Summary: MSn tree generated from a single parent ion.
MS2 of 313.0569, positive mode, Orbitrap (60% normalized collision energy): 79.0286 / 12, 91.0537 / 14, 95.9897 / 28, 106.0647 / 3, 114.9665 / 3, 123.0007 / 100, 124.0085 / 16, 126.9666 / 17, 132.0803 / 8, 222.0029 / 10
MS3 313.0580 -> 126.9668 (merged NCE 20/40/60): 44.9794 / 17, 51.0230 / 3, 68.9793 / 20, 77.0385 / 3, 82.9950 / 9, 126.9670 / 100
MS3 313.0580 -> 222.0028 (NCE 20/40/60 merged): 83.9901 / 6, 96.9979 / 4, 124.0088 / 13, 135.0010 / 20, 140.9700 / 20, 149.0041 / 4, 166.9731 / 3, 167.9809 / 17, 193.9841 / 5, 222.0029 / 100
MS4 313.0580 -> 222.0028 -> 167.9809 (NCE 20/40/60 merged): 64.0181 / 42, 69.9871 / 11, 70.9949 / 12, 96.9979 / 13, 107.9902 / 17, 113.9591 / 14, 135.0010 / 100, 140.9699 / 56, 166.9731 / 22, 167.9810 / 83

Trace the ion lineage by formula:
C15H13N4S2+ -(C7H7)-> C8H6N4S2+ -(C2H2N2)-> C6H4N2S2+
Which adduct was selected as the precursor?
[M+H]+
Molecular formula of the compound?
C15H12N4S2
Annotated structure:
c1ccc(CCc2nnc3sc(-c4cccs4)nn23)cc1
